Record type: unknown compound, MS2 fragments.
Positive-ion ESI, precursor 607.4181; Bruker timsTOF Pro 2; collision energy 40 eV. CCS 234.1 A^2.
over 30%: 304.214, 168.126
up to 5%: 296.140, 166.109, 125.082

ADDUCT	[2M+H]+
FORMULA	C16H25N5O
GROUPS	amide; piperazine
SMILES	Cc1n[nH]c(N2CCN(C(=O)CC3CC4CCC3C4)CC2)n1
